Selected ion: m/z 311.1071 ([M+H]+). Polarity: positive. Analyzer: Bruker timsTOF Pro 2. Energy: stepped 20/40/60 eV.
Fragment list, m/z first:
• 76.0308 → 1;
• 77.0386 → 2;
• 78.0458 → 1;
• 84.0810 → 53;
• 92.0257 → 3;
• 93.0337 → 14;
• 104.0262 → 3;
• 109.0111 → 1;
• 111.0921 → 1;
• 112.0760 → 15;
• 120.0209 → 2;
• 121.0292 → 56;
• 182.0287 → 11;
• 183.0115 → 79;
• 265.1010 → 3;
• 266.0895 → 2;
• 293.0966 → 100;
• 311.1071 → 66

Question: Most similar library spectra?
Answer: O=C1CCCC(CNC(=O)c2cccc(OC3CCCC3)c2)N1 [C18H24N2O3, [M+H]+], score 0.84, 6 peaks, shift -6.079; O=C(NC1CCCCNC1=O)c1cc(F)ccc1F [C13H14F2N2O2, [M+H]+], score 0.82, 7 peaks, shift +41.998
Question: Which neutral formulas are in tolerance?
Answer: C7H15F5N6S (-0.3 ppm), C19H15FO3 (-2.3 ppm), C12H12F2N6O2 (+2.7 ppm), C14H18N2O4S (+3.5 ppm), C13H17F3O5 (-9.6 ppm); 56 CHNOPSFCl formulas within 10 ppm
Question: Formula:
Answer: C14H18N2O4S
Question: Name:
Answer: 4-methanesulfonyl-N-(2-oxoazepan-3-yl)benzamide
Question: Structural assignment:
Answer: CS(=O)(=O)c1ccc(C(=O)NC2CCCCNC2=O)cc1
